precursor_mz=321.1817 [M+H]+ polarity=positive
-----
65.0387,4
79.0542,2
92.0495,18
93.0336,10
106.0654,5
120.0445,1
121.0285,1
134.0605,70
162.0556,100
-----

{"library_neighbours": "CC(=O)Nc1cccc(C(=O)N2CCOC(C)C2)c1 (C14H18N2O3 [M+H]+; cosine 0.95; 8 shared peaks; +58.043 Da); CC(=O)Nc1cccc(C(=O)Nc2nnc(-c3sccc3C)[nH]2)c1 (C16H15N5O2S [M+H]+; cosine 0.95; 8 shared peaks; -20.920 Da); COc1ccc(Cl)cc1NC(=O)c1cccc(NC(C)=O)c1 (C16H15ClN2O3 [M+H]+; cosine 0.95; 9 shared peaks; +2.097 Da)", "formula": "C17H24N2O4", "fragments": "162.0556 C9H8NO2+, 134.0605 C8H8NO+, 106.0654 C7H8N+, 93.0336 C6H5O+, 92.0495 C6H6N+, 65.0387 C5H5+", "rdbe": "7", "groups": "ester, amide, benzene ring", "smiles": "CC(=O)Nc1cccc(C(=O)OCC(=O)N(C(C)C)C(C)C)c1", "name": "[bis(propan-2-yl)carbamoyl]methyl 3-acetamidobenzoate", "instrument": "Bruker timsTOF Pro 2", "collision_energy": "40 eV", "ccs": "180.8"}
